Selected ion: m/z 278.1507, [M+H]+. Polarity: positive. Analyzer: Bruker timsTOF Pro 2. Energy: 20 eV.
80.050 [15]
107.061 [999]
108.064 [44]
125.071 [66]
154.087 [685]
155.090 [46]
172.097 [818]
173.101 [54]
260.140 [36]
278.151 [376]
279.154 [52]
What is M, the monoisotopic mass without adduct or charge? 277.1426
What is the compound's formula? C14H19N3O3
MS2 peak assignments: 260.140 C14H18N3O2+; 154.087 C8H12NO2+; 125.071 C6H9N2O+; 107.061 C6H7N2+
Annotated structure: O=C(CC1CCCCNC1=O)Nc1cnccc1CO
Compound: N-[4-(hydroxymethyl)pyridin-3-yl]-2-(2-oxoazepan-3-yl)acetamide
